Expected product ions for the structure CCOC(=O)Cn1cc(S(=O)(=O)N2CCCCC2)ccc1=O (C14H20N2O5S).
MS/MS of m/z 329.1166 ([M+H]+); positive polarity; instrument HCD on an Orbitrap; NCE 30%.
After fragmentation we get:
84.081 (39, C5H10N+), 108.044 (2, C6H6NO+), 124.039 (4, C6H6NO2+), 152.071 (3, C8H10NO2+), 163.123 (2), 172.006 (4, C6H6NO3S+), 191.118 (5), 200.001 (32, C7H6NO4S+), 244.028 (3, C9H10NO5S+), 255.080 (51, C11H15N2O3S+), 262.038 (7), 273.091 (5, C11H17N2O4S+), 283.075 (100, C12H15N2O4S+), 329.116 (10, C14H21N2O5S+)
